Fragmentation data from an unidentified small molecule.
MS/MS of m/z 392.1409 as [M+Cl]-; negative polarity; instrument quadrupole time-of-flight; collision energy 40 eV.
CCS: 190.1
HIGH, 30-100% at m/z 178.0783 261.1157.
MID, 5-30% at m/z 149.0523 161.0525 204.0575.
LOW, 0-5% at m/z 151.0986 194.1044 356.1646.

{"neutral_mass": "357.1713", "precursor_ion": "C17H20ClFN7O-", "fragments": "261.1157 C13H14FN4O-, 204.0575 C10H7FN3O-, 178.0783 C9H9FN3-, 161.0525 C9H6FN2-, 149.0523 C8H6FN2-", "formula": "C17H20FN7O", "rdbe": "11", "groups": "amide, tertiary amine, benzene ring, imidazole, aryl fluoride", "smiles": "Cc1nnc2n1CC(C(=O)NCCc1nc3cc(F)ccc3[nH]1)N(C)C2"}
